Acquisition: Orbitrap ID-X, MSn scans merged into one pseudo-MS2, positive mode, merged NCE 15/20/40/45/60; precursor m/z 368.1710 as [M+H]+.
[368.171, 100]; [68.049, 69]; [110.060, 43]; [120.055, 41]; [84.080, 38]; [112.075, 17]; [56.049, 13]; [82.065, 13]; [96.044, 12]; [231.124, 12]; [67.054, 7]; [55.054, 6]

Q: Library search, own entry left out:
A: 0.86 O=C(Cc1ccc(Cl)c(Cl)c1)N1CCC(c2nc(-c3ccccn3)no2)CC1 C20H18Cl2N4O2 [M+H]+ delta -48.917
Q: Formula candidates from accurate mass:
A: C16H25ClF3N3O (-0.3 ppm), C14H22ClN9O (+0.4 ppm), C15H26FNO8 (-1.4 ppm), C19H21N5O3 (-2.0 ppm); 29 CHNOPSFCl formulas within 5 ppm
Q: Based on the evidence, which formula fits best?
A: C19H21N5O3
Q: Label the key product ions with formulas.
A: 120.055 C6H6N3+; 112.075 C6H10NO+; 110.060 C6H8NO+; 96.044 C5H6NO+; 84.080 C5H10N+; 82.065 C5H8N+; 68.049 C4H6N+; 56.049 C3H6N+
Q: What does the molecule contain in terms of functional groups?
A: amide, pyridine, piperidine
Q: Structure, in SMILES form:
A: Cc1noc(C)c1CC(=O)N1CCC(c2nc(-c3ccccn3)no2)CC1
